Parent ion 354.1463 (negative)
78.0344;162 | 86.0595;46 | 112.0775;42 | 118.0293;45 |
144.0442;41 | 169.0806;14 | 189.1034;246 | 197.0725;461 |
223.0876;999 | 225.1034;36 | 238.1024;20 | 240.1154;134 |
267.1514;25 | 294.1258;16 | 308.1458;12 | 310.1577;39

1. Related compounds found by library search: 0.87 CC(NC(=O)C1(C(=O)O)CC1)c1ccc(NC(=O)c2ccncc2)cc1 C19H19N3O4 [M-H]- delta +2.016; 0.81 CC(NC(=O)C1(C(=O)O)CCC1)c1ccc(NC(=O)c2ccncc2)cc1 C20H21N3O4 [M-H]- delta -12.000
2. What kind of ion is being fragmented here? [M-H]-
3. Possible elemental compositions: C19H21N3O4 (+1.0 ppm), C15H28F2NO2PS (-3.0 ppm), C15H27ClFNO5 (-7.3 ppm), C11H23ClF5N5 (-7.4 ppm); 61 CHNOPSFCl formulas within 10 ppm
4. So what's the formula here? C19H21N3O4
5. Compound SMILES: CC(NC(=O)C(C)(C)C(=O)O)c1ccc(NC(=O)c2ccncc2)cc1
6. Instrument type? Bruker timsTOF Pro 2
7. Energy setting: 40 eV
8. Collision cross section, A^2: 195.3
